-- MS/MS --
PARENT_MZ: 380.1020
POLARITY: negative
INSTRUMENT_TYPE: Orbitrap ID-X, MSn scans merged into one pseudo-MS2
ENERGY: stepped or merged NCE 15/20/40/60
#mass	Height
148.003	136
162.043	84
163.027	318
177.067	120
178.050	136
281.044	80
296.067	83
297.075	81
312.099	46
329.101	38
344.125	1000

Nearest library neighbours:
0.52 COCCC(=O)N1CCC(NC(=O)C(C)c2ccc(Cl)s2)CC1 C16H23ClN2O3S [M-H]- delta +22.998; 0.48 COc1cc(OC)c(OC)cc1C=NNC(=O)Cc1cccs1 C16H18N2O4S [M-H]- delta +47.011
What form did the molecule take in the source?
[M+Cl]-
Formula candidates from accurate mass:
C17H19N3O5 (+0.4 ppm), C23H17F2N (-0.9 ppm), C18H23N3S2 (-2.1 ppm), C11H25Cl2N5O3 (-2.5 ppm), C15H24NO6P (-4.4 ppm); 32 CHNOPSFCl formulas within 5 ppm
Identify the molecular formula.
C17H19N3O5
Q: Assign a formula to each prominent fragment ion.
344.125 C17H18N3O5-; 329.101 C16H15N3O5-; 312.099 C16H14N3O4-; 296.067 C15H10N3O4-; 178.050 C9H8NO3-; 177.067 C9H9N2O2-
Annotation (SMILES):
c1c(OC)c(C=NNC(=O)c2ccc(=O)n(C)c2)cc(OC)c1OC
